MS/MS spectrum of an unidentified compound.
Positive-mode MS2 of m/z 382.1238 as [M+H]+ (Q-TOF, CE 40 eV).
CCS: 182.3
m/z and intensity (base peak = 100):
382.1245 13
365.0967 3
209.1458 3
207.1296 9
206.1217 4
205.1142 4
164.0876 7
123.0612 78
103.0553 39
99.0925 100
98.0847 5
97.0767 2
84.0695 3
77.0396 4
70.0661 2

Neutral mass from [M+H]+: 382.1238 - 1.0073 = 381.1165 Da.
Mass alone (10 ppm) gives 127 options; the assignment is C17H20FN3O4S, error +1.8 ppm, RDBE 9.
Main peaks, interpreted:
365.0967 C17H18FN2O4S+, loss of ammonia (H3N)
209.1458 C12H18FN2+, loss of C5H3NO4S
207.1296 C12H16FN2+, loss of C5H5NO4S
205.1142 C12H14FN2+, loss of C5H7NO4S
164.0876 C10H11FN+, loss of C7H10N2O4S
123.0612 C8H8F+, loss of C9H13N3O4S
99.0925 C5H11N2+, loss of C12H10FNO4S
98.0847 C5H10N2+, loss of C12H11FNO4S
Give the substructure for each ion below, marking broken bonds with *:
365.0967 *C(=O)c1ccc(S(=O)(=O)N2CCN(CCc3ccccc3F)CC2)o1
209.1458 *N1CCN(CCc2ccccc2F)CC1
207.1296 *N1CCN(CCc2ccccc2F)CC1
205.1142 *N1CCN(CCc2ccccc2F)CC1
Taken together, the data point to NC(=O)c1ccc(S(=O)(=O)N2CCN(CCc3ccccc3F)CC2)o1 (C17H20FN3O4S).
